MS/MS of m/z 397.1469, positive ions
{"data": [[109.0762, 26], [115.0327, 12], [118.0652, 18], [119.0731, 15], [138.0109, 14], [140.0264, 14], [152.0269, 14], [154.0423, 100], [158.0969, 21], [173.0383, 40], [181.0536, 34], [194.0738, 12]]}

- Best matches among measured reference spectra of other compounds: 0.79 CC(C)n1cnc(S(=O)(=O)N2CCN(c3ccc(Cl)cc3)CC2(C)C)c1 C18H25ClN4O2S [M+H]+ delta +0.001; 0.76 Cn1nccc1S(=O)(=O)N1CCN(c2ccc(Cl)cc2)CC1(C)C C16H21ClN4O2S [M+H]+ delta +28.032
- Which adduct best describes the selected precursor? [M+H]+
- Formula: C18H25ClN4O2S
- Suggested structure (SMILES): S(=O)(=O)(c1cn(CC)c(C)n1)N1CCN(c2ccc(Cl)cc2)CC1(C)C
- Instrument: Bruker timsTOF Pro 2
- Which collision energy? 60 eV
- CCS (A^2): 188.9
